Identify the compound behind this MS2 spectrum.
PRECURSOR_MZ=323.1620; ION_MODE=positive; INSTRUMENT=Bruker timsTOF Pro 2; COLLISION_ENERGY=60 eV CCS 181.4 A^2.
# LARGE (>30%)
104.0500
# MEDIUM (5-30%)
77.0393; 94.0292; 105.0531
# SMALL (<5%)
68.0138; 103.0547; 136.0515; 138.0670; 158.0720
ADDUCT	[M+H]+
FORMULA	C17H18N6O
GROUPS	benzene ring, pyrimidine
SMILES	N1(c2cc(OCC)ncn2)CCn2c(nnc2-c2ccccc2)C1
NAME	4-ethoxy-6-{3-phenyl-5H,6H,7H,8H-[1,2,4]triazolo[4,3-a]pyrazin-7-yl}pyrimidine
